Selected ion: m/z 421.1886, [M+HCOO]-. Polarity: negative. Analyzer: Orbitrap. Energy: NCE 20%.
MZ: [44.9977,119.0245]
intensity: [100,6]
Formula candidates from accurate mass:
C14H26ClFN8O (+0.5 ppm), C22H24N4O2 (+1.3 ppm), C12H22F2N10O2 (+2.3 ppm), C12H25FN10OS (-3.6 ppm), C12H30FN4O6P (+4.5 ppm); 36 CHNOPSFCl formulas within 5 ppm
What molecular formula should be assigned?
C22H24N4O2
Which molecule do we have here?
3-[(5-cyanopyridin-2-yl)oxy]-N-[cyclobutyl(phenyl)methyl]pyrrolidine-1-carboxamide
Assigned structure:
C1C(Oc2ccc(C#N)cn2)CCN1C(=O)NC(c1ccccc1)C1CCC1
